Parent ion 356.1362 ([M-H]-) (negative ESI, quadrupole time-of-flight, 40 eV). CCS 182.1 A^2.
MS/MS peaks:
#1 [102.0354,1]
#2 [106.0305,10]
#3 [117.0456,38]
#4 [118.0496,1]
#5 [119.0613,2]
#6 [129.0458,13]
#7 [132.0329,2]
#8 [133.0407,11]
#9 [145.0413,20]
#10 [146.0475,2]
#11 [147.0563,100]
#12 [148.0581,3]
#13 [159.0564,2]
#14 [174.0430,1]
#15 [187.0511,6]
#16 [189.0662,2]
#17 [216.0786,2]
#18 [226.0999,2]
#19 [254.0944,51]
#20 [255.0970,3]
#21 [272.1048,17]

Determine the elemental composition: C17H19N5O4. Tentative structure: Cc1noc(C2CC(O)CN2CC(=O)N2CC(=O)Nc3ccccc32)n1.
